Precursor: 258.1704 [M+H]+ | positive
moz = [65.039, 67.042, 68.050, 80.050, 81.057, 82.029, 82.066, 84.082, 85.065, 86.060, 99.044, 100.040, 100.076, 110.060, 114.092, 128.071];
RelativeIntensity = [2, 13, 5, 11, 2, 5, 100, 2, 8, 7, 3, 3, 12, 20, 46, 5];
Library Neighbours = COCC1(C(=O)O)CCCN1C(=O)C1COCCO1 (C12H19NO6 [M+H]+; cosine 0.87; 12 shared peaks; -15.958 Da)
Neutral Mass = 257.1627
Candidate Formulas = C13H23NO4 (+1.6 ppm), C14H24FNS (+6.9 ppm), C11H20FN5O (-8.0 ppm); 4 CHNOPSFCl formulas within 10 ppm
Formula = C13H23NO4
Smiles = CC(C)(C)CC(=O)N1CCCC1(COC)C(=O)O
Instrument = Bruker timsTOF Pro 2
Collision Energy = 60 eV
